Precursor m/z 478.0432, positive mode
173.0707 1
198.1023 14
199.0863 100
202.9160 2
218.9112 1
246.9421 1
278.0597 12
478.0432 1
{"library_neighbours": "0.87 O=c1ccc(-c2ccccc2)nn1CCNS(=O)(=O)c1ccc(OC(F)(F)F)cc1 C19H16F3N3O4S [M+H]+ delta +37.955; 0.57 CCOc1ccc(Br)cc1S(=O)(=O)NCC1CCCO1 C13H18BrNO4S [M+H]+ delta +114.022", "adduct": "[M+H]+", "formula": "C20H20BrN3O4S", "smiles": "CCOc1ccc(Br)cc1S(=O)(=O)NCCn1nc(-c2ccccc2)ccc1=O", "instrument": "Orbitrap ID-X", "collision_energy": "NCE 30"}
